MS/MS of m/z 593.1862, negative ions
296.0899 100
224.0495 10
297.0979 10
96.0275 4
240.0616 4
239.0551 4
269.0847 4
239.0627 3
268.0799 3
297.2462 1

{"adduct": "[2M-H]-", "formula": "C13H11N7O2", "fragments": "296.0899 C13H10N7O2-", "instrument": "Bruker timsTOF Pro 2", "collision_energy": "40 eV", "ccs": "241.9"}
